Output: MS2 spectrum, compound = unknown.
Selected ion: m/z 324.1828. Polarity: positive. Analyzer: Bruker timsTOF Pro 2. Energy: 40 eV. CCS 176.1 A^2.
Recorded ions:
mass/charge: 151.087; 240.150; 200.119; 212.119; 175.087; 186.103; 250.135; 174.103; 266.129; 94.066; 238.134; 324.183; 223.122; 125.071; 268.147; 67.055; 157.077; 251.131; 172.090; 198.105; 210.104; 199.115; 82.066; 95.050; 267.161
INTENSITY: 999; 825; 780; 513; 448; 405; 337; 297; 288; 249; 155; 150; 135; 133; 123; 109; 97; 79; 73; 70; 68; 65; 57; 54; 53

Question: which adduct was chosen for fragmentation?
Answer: [M+H]+
Question: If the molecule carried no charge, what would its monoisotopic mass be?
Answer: 323.1746
Question: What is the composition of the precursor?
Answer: C18H22N5O+
Question: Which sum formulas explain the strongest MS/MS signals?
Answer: 240.150 C15H18N3+; 212.119 C13H14N3+; 200.119 C12H14N3+; 186.103 C11H12N3+; 151.087 C8H11N2O+
Question: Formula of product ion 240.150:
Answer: C15H18N3+
Question: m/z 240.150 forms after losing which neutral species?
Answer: C3H4N2O
Question: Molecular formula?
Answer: C18H21N5O
Question: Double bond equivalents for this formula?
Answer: 11
Question: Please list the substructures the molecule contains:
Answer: aniline nitrogen; nitrile; pyridine; piperidine
Question: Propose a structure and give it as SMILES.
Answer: Cc1noc(C2CCCN(c3nc4c(cc3C#N)CCCC4)C2)n1
